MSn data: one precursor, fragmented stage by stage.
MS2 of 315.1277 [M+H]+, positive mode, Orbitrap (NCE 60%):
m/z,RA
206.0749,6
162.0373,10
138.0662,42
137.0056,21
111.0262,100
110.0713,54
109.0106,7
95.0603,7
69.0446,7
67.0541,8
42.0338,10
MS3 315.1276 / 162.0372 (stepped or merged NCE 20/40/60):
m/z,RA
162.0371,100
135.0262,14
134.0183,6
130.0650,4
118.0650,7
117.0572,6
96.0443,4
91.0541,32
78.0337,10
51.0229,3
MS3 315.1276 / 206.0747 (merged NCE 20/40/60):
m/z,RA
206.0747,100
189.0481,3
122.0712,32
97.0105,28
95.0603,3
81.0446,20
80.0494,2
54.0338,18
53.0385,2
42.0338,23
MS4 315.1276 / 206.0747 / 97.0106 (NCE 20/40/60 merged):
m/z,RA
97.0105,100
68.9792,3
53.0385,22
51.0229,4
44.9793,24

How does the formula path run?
C16H19N4OS+, minus C7H11N3O gives C9H8NS+
C16H19N4OS+, minus C6H7NO gives C10H12N3S+, minus C5H7N3 gives C5H5S+
Question: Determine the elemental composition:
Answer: C16H18N4OS
Question: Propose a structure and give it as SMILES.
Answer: Cc1n[nH]c(C)c1NC(=O)CC(c1ccsc1)n1cccc1
Question: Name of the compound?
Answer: EiM08-39301
